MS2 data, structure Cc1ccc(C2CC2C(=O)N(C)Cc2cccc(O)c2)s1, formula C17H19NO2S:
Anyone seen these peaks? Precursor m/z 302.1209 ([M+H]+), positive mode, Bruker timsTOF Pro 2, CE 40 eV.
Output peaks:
77.039 [166] "C6H5+"
79.055 [69] "C6H7+"
107.050 [999] "C7H7O+"
132.057 [26] "C9H8O+"
135.027 [20] "C8H7S+"
136.034 [20] "C8H8S+"
137.042 [103] "C8H9S+"
147.027 [25] "C9H7S+"
150.014 [36] "C8H6OS+"
164.029 [34] "C9H8OS+"
165.037 [28] "C9H9OS+"
